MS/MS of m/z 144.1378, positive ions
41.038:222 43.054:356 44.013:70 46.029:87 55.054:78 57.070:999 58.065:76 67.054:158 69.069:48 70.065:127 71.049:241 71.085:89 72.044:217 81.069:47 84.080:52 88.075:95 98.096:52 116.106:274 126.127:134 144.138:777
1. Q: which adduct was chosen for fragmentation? [M+H]+
2. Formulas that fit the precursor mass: C8H17NO (-3.4 ppm)
3. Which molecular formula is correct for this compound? C8H17NO
4. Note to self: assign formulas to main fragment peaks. 116.106 C6H14NO+, 57.070 C4H9+, 43.054 C3H7+
5. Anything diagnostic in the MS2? 57.070 = butyl cation
6. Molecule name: Valpromide
7. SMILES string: CCCC(CCC)C(N)=O
8. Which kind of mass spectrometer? Orbitrap ID-X
9. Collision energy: NCE 30
